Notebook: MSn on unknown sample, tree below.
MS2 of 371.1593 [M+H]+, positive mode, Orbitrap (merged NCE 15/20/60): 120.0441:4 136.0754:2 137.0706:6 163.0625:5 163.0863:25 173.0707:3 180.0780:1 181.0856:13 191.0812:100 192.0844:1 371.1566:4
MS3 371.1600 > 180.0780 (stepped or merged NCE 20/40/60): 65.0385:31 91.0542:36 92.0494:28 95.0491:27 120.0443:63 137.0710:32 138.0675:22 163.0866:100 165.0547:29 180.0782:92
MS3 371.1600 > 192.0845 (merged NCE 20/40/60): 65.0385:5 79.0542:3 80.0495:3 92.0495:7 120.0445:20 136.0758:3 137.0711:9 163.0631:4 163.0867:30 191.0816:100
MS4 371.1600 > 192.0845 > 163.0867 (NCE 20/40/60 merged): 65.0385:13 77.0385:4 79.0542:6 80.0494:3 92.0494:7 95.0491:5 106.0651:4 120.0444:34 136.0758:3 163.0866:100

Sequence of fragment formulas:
C20H23N2O5+ -(C10H11N2O2)-> C10H12O3+
FORMULA	C20H22N2O5
SMILES	COc1ccc(C(=O)CCNc2ccc3c(c2)OC(C)C(=O)N3)cc1OC
